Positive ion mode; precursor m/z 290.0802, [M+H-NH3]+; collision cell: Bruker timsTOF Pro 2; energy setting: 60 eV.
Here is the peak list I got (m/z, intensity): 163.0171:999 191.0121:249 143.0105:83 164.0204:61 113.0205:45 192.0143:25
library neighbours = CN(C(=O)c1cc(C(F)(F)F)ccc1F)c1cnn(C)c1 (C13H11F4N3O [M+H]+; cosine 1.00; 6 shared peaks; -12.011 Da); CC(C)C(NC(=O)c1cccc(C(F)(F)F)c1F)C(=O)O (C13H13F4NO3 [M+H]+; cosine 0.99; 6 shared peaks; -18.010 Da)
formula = C13H14F4N2O2
precursor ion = C13H12F4NO2+
rdbe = 6
name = 3-{[2-fluoro-5-(trifluoromethyl)phenyl]formamido}-2,2-dimethylpropanamide
smiles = CC(C)(CNC(=O)c1cc(C(F)(F)F)ccc1F)C(N)=O
